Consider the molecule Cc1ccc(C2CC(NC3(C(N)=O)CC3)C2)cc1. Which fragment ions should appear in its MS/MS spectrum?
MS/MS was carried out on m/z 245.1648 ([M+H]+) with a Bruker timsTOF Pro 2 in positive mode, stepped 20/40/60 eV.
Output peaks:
- abundant (above 30% of base peak): 105.071 [C8H9+]	145.102 [C11H13+]
- less abundant (5-30%): 77.040 [C6H5+]	79.056 [C6H7+]	91.055 [C7H7+]	103.055 [C8H7+]	115.055 [C9H7+]	117.071 [C9H9+]	128.063 [C10H8+]	129.071 [C10H9+]	130.078 [C10H10+]	143.085 [C11H11+]	158.097 [C11H12N+]	183.118 [C14H15+]	200.144 [C14H18N+]
- low abundance (below 5%): 127.055 [C10H7+]
